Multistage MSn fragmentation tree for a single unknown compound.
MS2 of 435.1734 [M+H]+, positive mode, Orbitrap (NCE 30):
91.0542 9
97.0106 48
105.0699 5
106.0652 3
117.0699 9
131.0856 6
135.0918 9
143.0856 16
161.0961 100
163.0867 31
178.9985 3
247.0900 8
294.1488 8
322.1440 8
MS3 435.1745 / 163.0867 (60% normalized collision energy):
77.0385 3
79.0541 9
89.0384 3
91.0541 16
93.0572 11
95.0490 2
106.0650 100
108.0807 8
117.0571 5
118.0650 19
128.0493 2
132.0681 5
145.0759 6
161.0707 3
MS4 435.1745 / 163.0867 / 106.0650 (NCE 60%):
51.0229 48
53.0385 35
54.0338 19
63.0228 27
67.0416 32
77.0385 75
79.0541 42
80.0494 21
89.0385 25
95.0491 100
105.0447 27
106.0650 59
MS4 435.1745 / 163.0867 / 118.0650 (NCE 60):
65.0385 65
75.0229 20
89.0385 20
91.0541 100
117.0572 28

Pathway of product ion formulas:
C25H27N2O3S+, minus C16H16O2S gives C9H11N2O+, minus C2H3NO gives C7H8N+
C25H27N2O3S+, minus C16H16O2S gives C9H11N2O+, minus CH3NO gives C8H8N+
{"formula": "C25H26N2O3S", "smiles": "O=C(Cc1ccc(NC(=O)C2(c3ccccc3)CCOCC2)cc1)NCc1cccs1"}
